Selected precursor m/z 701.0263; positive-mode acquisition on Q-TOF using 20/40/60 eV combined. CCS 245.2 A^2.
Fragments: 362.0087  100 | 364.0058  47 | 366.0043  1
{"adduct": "[2M+Na]+", "neutral_mass": "339.0193", "formula": "C12H10ClN5O3S"}
